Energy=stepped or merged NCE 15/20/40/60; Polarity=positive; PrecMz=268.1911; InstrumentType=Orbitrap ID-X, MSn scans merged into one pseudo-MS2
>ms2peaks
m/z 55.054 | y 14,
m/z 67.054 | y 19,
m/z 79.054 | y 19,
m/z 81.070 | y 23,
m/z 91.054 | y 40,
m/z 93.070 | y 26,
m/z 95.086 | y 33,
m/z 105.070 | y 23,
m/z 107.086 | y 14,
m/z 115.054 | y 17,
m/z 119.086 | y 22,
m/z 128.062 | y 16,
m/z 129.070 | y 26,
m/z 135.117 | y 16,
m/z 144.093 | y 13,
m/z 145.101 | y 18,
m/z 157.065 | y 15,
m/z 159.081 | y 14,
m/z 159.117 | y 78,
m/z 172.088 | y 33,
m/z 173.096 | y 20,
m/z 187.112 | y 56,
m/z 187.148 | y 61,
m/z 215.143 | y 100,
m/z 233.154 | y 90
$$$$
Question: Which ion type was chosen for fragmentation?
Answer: [M+NH4]+
Question: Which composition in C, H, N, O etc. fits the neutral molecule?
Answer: C15H22O3
Question: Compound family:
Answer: Terpene lactones
Question: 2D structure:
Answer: C=CC(C)(O)CCC=C(C)C1CC=C(C)C(=O)O1
